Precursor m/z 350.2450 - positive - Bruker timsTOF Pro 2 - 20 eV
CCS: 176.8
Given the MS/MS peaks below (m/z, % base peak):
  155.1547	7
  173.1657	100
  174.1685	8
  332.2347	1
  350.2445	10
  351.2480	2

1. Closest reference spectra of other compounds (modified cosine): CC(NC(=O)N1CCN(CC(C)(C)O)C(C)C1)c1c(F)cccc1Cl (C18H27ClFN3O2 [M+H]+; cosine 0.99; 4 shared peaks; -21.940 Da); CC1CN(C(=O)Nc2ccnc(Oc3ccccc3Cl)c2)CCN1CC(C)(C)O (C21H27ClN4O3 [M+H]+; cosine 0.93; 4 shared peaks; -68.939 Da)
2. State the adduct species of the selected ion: [M+H]+
3. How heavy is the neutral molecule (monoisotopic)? 349.2365
4. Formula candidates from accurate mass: C19H31N3O3 (+3.4 ppm), C14H32ClN7O (+5.8 ppm), C13H32N7O2P (+6.3 ppm), C14H29F2N7O (-7.0 ppm); 16 CHNOPSFCl formulas within 10 ppm
5. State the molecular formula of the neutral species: C19H31N3O3
6. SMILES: COCc1cccc(CNC(=O)N2CCN(CC(C)(C)O)C(C)C2)c1
